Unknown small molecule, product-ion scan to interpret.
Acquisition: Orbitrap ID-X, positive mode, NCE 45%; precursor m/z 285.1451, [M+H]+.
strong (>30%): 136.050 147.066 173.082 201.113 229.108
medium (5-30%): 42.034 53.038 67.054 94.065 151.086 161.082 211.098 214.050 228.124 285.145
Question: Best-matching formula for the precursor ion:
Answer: C14H17N6O+
Question: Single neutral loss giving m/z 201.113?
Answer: C3H4N2O
Question: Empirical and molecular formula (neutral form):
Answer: C14H16N6O
Question: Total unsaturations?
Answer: 10
Question: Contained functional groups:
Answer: aniline nitrogen, piperidine, pyrimidine
Question: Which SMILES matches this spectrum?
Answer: Cc1noc(C2CCCN(c3ncnc4[nH]ccc34)C2)n1
